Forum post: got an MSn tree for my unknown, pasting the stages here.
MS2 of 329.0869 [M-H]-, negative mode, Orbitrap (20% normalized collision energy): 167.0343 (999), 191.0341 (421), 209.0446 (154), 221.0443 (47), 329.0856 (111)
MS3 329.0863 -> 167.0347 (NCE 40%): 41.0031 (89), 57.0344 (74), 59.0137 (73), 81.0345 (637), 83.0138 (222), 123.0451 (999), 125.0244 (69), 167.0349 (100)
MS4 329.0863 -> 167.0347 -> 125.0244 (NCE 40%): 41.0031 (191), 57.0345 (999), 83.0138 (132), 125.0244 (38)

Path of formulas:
C14H17O9- -(C6H10O5)-> C8H7O4- -(C2H2O)-> C6H5O3-
Formula:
C14H18O9
Give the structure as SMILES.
C1(O)C(CO)OC(Oc2cc(O)c(C(C)=O)c(O)c2)C(O)C1O
Chemical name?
Phloracetophenone 4'-O-glucoside
Taxa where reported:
Rhododendron ferrugineum, Bursera simaruba
